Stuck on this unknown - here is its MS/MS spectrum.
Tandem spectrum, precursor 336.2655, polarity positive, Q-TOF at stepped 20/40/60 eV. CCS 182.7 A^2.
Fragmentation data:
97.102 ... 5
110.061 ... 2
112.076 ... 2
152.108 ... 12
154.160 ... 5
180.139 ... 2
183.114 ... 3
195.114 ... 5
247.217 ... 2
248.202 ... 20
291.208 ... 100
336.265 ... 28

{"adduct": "[M+H]+", "neutral_losses": "C2H7N (dimethylamine or ethylamine) to 291.208", "formula": "C19H33N3O2", "smiles": "C=CCN(CC1CCCCC1)C(=O)C1CCN(C(=O)N(C)C)CC1", "name": "N4-(cyclohexylmethyl)-N1,N1-dimethyl-N4-(prop-2-en-1-yl)piperidine-1,4-dicarboxamide"}
